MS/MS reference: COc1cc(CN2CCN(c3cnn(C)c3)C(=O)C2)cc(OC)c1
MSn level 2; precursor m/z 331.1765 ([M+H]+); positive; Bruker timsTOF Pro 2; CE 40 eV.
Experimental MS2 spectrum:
> 30 %: 151.0758 [C9H11O2+] | 5–30 %: 77.0391 [C6H5+] 91.0546 [C7H7+] 121.0651 [C8H9O+] | ≤ 5 %: 108.0572 [C5H6N3+] 123.0806 [C8H11O+] 124.0870 [C6H10N3+] 136.0520 [C6H6N3O+]
CCS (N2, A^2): 188.4
